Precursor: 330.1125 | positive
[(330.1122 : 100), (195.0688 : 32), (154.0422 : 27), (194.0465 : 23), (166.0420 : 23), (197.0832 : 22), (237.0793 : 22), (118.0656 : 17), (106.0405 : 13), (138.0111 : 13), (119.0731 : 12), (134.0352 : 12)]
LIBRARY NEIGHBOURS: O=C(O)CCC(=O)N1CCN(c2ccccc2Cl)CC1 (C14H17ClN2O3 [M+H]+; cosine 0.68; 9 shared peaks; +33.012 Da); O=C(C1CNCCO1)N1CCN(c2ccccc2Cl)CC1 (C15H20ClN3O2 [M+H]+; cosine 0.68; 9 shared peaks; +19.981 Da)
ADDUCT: [M+H]+
FORMULA: C16H16ClN5O
PRECURSOR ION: C16H17ClN5O+
SMILES: N#Cc1nccn1CC(=O)N1CCN(c2cccc(Cl)c2)CC1
INSTRUMENT: Bruker timsTOF Pro 2
COLLISION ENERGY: 20/40/60 eV combined
CCS: 174.7
